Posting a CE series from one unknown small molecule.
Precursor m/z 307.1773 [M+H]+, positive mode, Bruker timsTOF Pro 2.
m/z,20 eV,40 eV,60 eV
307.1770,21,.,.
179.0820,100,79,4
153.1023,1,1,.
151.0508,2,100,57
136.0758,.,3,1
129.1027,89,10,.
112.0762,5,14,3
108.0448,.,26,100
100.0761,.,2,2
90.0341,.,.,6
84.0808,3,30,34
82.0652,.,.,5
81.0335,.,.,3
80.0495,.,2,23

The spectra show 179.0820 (C9H11N2O2+) as the strongest signal at low energy, with 108.0448 (C6H6NO+) taking its place at high energy.
- Annotated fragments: 179.0820 C9H11N2O2+; 151.0508 C7H7N2O2+; 129.1027 C6H13N2O+; 112.0762 C6H10NO+; 108.0448 C6H6NO+; 84.0808 C5H10N+; 80.0495 C5H6N+
- What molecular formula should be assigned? C15H22N4O3
- What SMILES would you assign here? N1(C(=O)Nc2ccc(OCC)c(C)n2)CCC(C)(C(N)=O)C1
- Title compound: N1-(5-ethoxy-6-methylpyridin-2-yl)-3-methylpyrrolidine-1,3-dicarboxamide
